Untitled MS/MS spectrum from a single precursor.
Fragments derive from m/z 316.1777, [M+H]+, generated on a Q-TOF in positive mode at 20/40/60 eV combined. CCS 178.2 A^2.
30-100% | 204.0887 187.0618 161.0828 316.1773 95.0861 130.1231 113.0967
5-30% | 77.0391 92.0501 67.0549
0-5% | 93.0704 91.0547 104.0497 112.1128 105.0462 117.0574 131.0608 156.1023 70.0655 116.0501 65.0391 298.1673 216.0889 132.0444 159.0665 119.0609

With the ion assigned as [M+H]+, the free molecule has mass 316.1777 - 1.0073 = 315.1704.
Got 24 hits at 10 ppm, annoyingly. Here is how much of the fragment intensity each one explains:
C14H26N3O3P -2.4 ppm, 99%
C16H21N5O2 +2.9 ppm, 100%
C16H29NOS2 +4.3 ppm, 79%
C11H22ClN9 +5.6 ppm, 67%
C15H25NO6 +7.1 ppm, 96%
Formula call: C16H21N5O2 | +2.9 ppm | RDBE 9
Annotated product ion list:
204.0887 C9H10N5O+, loss of C7H12O
187.0618 C9H7N4O+, loss of C7H15NO
161.0828 C8H9N4+, loss of C8H13NO2
130.1231 C7H16NO+, loss of C9H6N4O
113.0967 C7H13O+, loss of C9H9N5O
95.0861 C7H11+, loss of C9H11N5O2
77.0391 C6H5+, loss of C10H17N5O2; phenyl
Cleaved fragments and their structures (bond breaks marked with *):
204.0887 *NC(=O)Nc1cnn(-c2ccccc2)n1
187.0618 *C(=O)Nc1cnn(-c2ccccc2)n1
161.0828 *Nc1cnn(-c2ccccc2)n1
130.1231 *NCC1(C)CCCCO1
Best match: CC1(CNC(=O)Nc2cnn(-c3ccccc3)n2)CCCCO1 [C16H21N5O2]
